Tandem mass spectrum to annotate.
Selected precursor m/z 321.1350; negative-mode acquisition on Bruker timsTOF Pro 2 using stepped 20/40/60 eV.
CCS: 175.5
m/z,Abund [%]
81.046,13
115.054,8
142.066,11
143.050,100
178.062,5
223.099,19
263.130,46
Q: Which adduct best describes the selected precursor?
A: [M-H]-
Q: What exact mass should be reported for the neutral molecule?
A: 322.1430
Q: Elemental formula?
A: C18H18N4O2
Q: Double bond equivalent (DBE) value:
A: 12
Q: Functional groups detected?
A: amide, benzene ring
Q: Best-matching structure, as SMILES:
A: O=C(COc1ccc2ccccc2c1)NCc1nncn1C1CC1
